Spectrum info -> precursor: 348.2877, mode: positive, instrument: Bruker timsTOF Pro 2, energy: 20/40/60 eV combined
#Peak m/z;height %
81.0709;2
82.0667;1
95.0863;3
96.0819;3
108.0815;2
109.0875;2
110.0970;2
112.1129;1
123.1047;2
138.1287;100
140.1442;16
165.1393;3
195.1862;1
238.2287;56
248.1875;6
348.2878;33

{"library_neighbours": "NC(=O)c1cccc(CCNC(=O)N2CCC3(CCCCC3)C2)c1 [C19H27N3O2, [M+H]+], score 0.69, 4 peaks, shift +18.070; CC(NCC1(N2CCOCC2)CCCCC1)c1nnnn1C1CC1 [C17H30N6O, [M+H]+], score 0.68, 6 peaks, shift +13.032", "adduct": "[M+H]+", "candidate_formulas": "C15H34FN7O (-1.3 ppm), C18H33N7 (+2.0 ppm), C17H38ClN5 (-3.3 ppm), C22H37NO2 (-5.8 ppm), C19H38FNO3 (-9.1 ppm); 9 CHNOPSFCl formulas within 10 ppm", "formula": "C18H33N7", "fragments": "238.2287 C14H28N3+, 140.1442 C9H18N+, 138.1287 C9H16N+", "name": "1-({1-[1-(1-cyclopropyl-1H-1,2,3,4-tetrazol-5-yl)ethyl]-4-methylpiperidin-4-yl}methyl)-4-methylpiperazine", "smiles": "CC(c1nnnn1C1CC1)N1CCC(C)(CN2CCN(C)CC2)CC1"}
